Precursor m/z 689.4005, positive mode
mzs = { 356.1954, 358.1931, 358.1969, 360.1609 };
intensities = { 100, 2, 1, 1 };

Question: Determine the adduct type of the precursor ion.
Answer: [2M+Na]+
Question: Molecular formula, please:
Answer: C18H27N3O3
Question: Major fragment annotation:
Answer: 356.1954 C18H27N3NaO3+
Question: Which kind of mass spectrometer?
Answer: Bruker timsTOF Pro 2
Question: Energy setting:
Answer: 20 eV
Question: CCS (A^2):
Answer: 266.6
